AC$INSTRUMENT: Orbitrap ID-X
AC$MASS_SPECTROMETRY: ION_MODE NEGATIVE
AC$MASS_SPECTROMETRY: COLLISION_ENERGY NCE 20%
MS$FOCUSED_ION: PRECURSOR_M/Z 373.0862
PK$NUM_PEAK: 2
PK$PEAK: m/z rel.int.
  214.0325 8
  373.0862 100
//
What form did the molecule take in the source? [M-H]-. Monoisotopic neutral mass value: 374.0936. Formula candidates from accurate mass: C18H18N2O5S (-0.4 ppm), C20H15N4O2P (+0.6 ppm), C17H20ClFO6 (+0.6 ppm), C21H14F4O2 (+1.3 ppm); 79 CHNOPSFCl formulas within 5 ppm. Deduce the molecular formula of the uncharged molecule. C18H18N2O5S. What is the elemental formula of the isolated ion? C18H17N2O5S-. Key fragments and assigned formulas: 214.0325 C12H8NOS-. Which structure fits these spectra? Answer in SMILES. O=C(C1=C(O)C(=O)N(CCOCCO)C1c1ccccn1)c1cccs1.
